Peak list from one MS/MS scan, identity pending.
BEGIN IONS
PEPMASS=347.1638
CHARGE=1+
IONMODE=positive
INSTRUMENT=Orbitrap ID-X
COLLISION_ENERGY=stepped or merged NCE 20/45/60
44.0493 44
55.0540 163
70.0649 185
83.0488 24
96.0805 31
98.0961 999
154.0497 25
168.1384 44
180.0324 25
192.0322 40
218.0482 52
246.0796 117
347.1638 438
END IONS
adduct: [M+H]+
formula: C18H23ClN4O
smiles: Clc1cnc2nc(NC3CCN(CC4CCOC4)CC3)ccc2c1
